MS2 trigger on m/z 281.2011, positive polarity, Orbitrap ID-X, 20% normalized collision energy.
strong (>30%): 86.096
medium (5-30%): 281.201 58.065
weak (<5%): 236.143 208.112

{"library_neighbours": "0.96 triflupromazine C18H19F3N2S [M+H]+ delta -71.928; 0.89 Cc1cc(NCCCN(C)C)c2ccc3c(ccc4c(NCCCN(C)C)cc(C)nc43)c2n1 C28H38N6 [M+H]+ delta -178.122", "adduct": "[M+H]+", "formula": "C19H24N2", "class": "Benzazepines / Dibenzazepines", "smiles": "CN(C)CCCN1c2ccccc2CCc2ccccc21", "name": "imipramine"}
